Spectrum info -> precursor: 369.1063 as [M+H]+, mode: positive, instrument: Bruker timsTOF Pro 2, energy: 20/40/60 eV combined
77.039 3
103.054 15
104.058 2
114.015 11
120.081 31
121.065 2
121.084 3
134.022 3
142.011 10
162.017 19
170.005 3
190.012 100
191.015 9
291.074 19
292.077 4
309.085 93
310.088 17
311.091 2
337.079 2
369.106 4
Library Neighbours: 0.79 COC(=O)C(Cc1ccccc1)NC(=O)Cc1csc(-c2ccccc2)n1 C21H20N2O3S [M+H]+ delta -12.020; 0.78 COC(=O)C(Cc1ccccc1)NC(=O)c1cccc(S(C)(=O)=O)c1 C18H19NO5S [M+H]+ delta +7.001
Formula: C17H15F3N2O4
Precursor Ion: C17H16F3N2O4+
Fragments: 309.085 C15H12F3N2O2+; 190.012 C7H3F3NO2+; 120.081 C8H10N+
Diagnostic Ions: 120.081 = phenylalanine immonium, 77.039 = phenyl
Smiles: COC(=O)C(Cc1ccccc1)NC(=O)c1ccc(C(F)(F)F)[nH]c1=O
